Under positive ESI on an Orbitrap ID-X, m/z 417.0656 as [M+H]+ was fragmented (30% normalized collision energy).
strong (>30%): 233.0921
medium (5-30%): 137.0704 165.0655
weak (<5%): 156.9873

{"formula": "C20H17ClN2O4S", "smiles": "COc1ccc(NC(=O)c2ccco2)cc1NC(=O)CSc1ccc(Cl)cc1"}
